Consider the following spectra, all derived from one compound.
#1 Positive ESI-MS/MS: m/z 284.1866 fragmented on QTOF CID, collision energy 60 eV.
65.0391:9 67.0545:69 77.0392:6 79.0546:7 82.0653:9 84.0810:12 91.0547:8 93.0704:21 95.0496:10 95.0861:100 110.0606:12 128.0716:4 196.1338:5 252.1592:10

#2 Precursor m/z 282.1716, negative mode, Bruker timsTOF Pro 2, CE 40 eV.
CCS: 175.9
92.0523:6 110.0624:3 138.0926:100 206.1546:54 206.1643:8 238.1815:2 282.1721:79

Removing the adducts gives 283.1793 from 284.1866 as [M+H]+, 283.1789 from 282.1716 as [M-H]-.
Question: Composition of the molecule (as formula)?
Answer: C15H25NO4
Question: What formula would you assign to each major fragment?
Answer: from the [M+H]+ precursor, 110.0606 C6H8NO+; 95.0861 C7H11+; 93.0704 C7H9+; 84.0810 C5H10N+; 67.0545 C5H7+
Question: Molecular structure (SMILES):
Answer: COCCC1(C(=O)N2CCC(C(=O)O)CC2)CCCC1
